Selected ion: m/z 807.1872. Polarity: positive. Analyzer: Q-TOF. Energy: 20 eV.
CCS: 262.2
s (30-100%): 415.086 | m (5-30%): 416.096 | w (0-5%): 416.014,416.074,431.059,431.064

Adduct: [2M+Na]+
Formula: C19H15F3N2O4
Rdbe: 12
